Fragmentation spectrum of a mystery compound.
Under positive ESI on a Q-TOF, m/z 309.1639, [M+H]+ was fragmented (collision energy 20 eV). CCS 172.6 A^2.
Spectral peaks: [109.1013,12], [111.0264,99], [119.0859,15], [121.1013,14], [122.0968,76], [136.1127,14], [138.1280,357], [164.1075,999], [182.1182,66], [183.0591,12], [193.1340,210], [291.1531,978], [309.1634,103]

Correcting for [M+H]+, the parent compound comes out at 309.1639 - 1.0073 = 308.1566 Da.
Candidates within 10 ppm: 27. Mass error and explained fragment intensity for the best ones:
C16H24N2O2S +2.5 ppm, 100%
C11H25ClN6S +5.3 ppm, 63%
C9H21FN8OS +7.5 ppm, 66%
Selected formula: C16H24N2O2S (error +2.5 ppm, RDBE 6).
Product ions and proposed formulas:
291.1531 C16H23N2OS+, loss of water (H2O)
193.1340 C11H17N2O+, loss of C5H8OS
164.1075 C10H14NO+, loss of C6H11NOS
138.1280 C9H16N+, loss of C7H9NO2S
111.0264 C6H7S+, loss of C10H18N2O2
Putative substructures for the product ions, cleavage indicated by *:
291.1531 *C12CCCCC1CN(C(=O)NCc1cscc1C)CC2
193.1340 *CNC(=O)N1CCC2(*)CCCCC2C1
164.1075 *C(=O)N1CCC2(*)CCCCC2C1
138.1280 *N1CCC2(*)CCCCC2C1
In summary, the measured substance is Cc1cscc1CNC(=O)N1CCC2(O)CCCCC2C1, of composition C16H24N2O2S.
